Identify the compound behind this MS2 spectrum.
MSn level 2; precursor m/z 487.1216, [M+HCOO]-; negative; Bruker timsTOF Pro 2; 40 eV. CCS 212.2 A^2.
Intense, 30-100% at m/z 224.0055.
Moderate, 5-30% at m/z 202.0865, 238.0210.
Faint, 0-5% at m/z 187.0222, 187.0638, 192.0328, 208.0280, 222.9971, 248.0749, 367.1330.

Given [M+HCOO]-, one obtains M = 487.1216 - 44.9982 = 442.1234 Da.
10 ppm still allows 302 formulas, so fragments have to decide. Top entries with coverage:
C22H20ClF5N2 -0.3 ppm, 100%
C20H17ClF2N8 +0.3 ppm, 100%
C19H18N6O7 -0.7 ppm, 100%
C15H14F4N10O2 -0.8 ppm, 100%
C22H23ClN4O2S +0.8 ppm, 100%
C22H23ClN4O2S and C19H18N6O7 tie on the fragments. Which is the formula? C22H23ClN4O2S (+0.8 ppm, RDBE 13).
Given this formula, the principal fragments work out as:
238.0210 C10H9ClN3S-, loss of C13H15NO4
224.0055 C9H7ClN3S-, loss of C14H17NO4
192.0328 C9H7ClN3-, loss of C14H17NO4S
Taken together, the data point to c1cc(C(NC(=O)CSc2nnc(-c3ccc(Cl)cc3)n2C)C2CC2)ccc1OC (C22H23ClN4O2S).
